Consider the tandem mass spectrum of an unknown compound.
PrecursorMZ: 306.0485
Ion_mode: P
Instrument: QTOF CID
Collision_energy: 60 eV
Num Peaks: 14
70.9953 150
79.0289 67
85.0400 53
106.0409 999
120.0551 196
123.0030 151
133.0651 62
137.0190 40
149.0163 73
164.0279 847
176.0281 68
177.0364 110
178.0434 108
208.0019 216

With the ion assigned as [M+H]+, the free molecule has mass 306.0485 - 1.0073 = 305.0412.
Of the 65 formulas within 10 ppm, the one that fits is C12H11N5OS2 (+2.4 ppm, RDBE 10).
What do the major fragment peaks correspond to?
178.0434 C8H8N3S+, loss of C4H4N2OS
176.0281 C8H6N3S+, loss of C4H6N2OS
164.0279 C7H6N3S+, loss of C5H6N2OS
85.0400 C3H5N2O+, loss of C9H7N3S2
79.0289 C4H3N2+, loss of C8H9N3OS2
Matched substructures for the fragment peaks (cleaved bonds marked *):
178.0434 *Cc1csc(-c2ncccn2)n1
176.0281 *Cc1csc(-c2ncccn2)n1
164.0279 *c1csc(-c2ncccn2)n1
85.0400 *c1nnc(C)o1
Final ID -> Cc1nnc(CSCc2csc(-c3ncccn3)n2)o1 | C12H11N5OS2
